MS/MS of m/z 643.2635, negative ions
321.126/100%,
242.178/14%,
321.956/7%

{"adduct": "[2M-H]-", "formula": "C16H22N2O3S", "smiles": "NS(=O)(=O)Cc1cccc(C(=O)N2CCCC2C2CCC2)c1", "instrument": "Bruker timsTOF Pro 2", "collision_energy": "40 eV", "ccs": "253.7"}
